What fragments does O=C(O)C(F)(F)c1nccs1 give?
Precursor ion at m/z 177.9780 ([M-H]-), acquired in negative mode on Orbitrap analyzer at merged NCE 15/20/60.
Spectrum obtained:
177.9775; 3 | 133.9877; 100 | 83.9909; 30 | 50.0031; 27
